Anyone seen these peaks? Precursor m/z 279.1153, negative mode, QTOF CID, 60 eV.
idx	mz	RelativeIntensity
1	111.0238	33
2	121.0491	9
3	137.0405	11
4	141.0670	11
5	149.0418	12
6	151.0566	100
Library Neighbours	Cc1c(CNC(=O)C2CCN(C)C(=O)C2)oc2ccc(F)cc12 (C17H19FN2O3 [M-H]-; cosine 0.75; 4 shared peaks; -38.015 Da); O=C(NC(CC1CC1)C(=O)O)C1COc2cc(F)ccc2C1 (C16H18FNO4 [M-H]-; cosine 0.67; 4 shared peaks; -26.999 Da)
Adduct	[M-H]-
Formula	C14H17FN2O3
Fragments	151.0566 C9H8FO-, 149.0418 C9H6FO-, 137.0405 C8H6FO-, 111.0238 C9H3-
Rdbe	7
Smiles	Cc1c(C(C)NC(=O)NCCO)oc2ccc(F)cc12
Name	1-[1-(5-fluoro-3-methyl-1-benzofuran-2-yl)ethyl]-3-(2-hydroxyethyl)urea
